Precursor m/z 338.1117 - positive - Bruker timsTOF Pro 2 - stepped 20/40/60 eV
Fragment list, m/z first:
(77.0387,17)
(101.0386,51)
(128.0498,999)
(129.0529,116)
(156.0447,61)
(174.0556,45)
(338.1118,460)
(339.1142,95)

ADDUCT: [M+H]+
NEUTRAL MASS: 337.1038
PRECURSOR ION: C16H15F3N3O2+
FRAGMENTS: 156.0447 C10H6NO+; 128.0498 C9H6N+
FORMULA: C16H14F3N3O2
RDBE: 10
GROUPS: amide, benzene ring, pyridine, pyrrolidine, trifluoromethyl
SMILES: NC(=O)C1CN(C(=O)c2ccc3ccccc3n2)CC1C(F)(F)F
